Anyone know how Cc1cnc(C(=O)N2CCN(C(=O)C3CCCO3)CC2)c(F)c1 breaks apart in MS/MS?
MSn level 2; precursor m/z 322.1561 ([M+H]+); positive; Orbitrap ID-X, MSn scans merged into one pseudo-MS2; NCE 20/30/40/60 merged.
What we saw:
pic 41.039 / 4
pic 43.054 / 4
pic 45.034 / 9
pic 57.013 / 4
pic 63.023 / 4
pic 70.065 / 4
pic 71.049 / 54
pic 83.029 / 24
pic 85.052 / 4
pic 90.034 / 10
pic 110.040 / 27
pic 128.050 / 89
pic 137.051 / 35
pic 138.035 / 11
pic 156.045 / 40
pic 181.077 / 62
pic 206.109 / 9
pic 224.119 / 100
pic 304.146 / 5
pic 322.156 / 75
